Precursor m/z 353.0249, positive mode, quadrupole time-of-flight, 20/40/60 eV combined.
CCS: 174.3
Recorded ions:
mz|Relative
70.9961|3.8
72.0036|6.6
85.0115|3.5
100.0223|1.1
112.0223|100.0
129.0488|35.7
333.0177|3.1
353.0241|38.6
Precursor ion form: [M+H]+
Formula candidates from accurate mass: C17H8F4O2S (-1.4 ppm), C19H10Cl2N2O (+1.7 ppm), C12H11F3N2O3S2 (+3.7 ppm), C16H14FO2PS2 (+5.5 ppm); 146 CHNOPSFCl formulas within 10 ppm
Proposed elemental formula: C12H11F3N2O3S2
Canonical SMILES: Cc1csc(CNS(=O)(=O)c2cc(C(F)(F)F)ccc2O)n1
